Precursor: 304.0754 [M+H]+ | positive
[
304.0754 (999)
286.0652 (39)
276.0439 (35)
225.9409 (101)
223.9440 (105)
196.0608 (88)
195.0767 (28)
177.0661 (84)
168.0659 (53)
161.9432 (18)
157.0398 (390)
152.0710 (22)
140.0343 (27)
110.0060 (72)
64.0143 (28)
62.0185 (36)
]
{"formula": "C14H13N3O3S", "fragments": "286.0652 C14H12N3O2S+; 276.0439 C12H10N3O3S+; 157.0398 C9H5N2O+; 62.0185 C2H6S+", "smiles": "O=C(c1ccc2nccnc2c1)N1CC2CC1CS2(=O)=O", "instrument": "Orbitrap ID-X", "collision_energy": "20% (normalized)"}
